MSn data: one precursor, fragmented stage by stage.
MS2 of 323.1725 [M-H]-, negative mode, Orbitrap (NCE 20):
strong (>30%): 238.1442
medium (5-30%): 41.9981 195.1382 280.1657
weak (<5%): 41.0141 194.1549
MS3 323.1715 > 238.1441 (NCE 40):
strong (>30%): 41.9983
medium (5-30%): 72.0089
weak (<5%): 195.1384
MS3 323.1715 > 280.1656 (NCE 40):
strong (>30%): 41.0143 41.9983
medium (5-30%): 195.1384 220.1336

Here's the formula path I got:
C15H23N4O4- -(CHNO)-> C14H22N3O3-
FORMULA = C15H24N4O4
SMILES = NC(=O)c1noc(C(CCCC2CCCCC2)CC(=O)NO)n1
